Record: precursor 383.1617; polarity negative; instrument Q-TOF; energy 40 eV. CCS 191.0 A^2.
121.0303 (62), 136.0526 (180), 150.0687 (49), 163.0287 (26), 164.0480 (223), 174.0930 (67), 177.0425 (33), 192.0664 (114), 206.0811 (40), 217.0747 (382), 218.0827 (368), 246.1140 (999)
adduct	[M-H]-
candidate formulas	C21H24N2O5 (+1.2 ppm), C14H21F5N6O (-1.9 ppm), C17H34ClO3PS (+9.1 ppm); 95 CHNOPSFCl formulas within 10 ppm
formula	C21H24N2O5
smiles	CCOc1cc(C(=O)N2CCC(C(=O)O)CC2)ccc1OCc1cccnc1
